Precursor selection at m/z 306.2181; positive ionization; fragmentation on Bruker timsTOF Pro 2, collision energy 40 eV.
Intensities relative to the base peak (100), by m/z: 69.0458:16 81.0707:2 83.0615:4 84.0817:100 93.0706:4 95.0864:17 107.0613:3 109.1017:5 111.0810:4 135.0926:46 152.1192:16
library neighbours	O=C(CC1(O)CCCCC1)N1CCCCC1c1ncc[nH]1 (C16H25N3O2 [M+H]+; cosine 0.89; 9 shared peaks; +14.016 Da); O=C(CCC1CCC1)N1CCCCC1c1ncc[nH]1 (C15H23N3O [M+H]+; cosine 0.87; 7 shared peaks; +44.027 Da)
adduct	[M+H]+
formula	C17H27N3O2
fragments	152.1192 C8H14N3+; 135.0926 C8H11N2+; 111.0810 C7H11O+; 109.1017 C8H13+; 95.0864 C7H11+; 84.0817 C5H10N+; 83.0615 C4H7N2+; 69.0458 C3H5N2+
rdbe	6
smiles	CCC1CC(CC(=O)N2CCCCC2c2ncc[nH]2)CCO1
name	2-(2-ethyloxan-4-yl)-1-[2-(1H-imidazol-2-yl)piperidin-1-yl]ethan-1-one
